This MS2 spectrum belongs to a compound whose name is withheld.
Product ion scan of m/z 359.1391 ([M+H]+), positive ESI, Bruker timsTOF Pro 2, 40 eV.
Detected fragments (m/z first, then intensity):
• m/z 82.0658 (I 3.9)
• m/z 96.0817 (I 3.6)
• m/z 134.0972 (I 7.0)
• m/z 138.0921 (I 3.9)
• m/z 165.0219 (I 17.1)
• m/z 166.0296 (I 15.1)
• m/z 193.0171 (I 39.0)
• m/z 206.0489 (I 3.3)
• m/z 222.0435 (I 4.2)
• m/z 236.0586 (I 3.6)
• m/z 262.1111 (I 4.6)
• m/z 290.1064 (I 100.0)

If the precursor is [M+H]+, then M = 359.1391 - 1.0073 = 358.1318 Da.
Accurate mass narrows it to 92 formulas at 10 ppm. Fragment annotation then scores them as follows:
C22H18N2O3 +0.2 ppm, 100%
C12H16F2N8O3 +1.3 ppm, 93%
C15H18N8OS -1.7 ppm, 100%
C17H19ClN6O +2.6 ppm, 98%
C16H19N6O2P +3.1 ppm, 100%
C22H18N2O3 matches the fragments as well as C17H19ClN6O; still, the formula is C17H19ClN6O (+2.6 ppm, RDBE 11).
Interpreting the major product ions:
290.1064 C15H17ClN3O+, loss of C2H3N3
262.1111 C14H17ClN3+, loss of C3H3N3O
222.0435 C10H9ClN3O+, loss of C7H11N3
193.0171 C9H6ClN2O+, loss of C8H14N4
165.0219 C8H6ClN2+, loss of C9H14N4O
96.0817 C6H10N+, loss of C11H10ClN5O
82.0658 C5H8N+, loss of C12H12ClN5O
Taken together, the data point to C(C1CCN(Cc2cc(=O)n3cc(Cl)ccc3n2)CC1)n1ccnn1 (C17H19ClN6O).
